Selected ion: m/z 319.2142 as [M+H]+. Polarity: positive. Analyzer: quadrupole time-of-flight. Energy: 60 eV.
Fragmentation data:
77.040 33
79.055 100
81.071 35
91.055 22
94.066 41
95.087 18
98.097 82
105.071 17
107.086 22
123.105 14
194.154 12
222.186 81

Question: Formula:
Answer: C17H26N4O2
Question: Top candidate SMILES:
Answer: CC(C(=O)N1CC(C)(C)OC2(CC3CCC2C3)C1)n1cncn1
